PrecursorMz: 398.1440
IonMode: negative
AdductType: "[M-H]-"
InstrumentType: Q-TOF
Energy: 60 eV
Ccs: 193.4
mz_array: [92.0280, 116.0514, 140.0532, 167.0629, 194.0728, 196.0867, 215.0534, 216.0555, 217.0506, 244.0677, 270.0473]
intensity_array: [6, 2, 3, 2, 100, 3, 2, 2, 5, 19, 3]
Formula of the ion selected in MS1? C20H18F2N5O2-. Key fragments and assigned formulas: 244.0677 C13H8F2N3-; 217.0506 C13H5N4-; 194.0728 C12H8N3-. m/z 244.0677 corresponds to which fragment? C13H8F2N3-. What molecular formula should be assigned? C20H19F2N5O2. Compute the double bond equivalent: 13. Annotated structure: O=C1CC(CNC(=O)c2cnn3c(C(F)F)cc(-c4ccccc4)nc23)CCN1. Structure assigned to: 7-(difluoromethyl)-N-[(2-oxopiperidin-4-yl)methyl]-5-phenylpyrazolo[1,5-a]pyrimidine-3-carboxamide.
